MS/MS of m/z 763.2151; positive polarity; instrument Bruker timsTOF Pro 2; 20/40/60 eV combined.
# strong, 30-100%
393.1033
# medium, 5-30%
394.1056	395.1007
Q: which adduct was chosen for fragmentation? [2M+Na]+
Elemental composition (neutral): C15H22N4O3S2
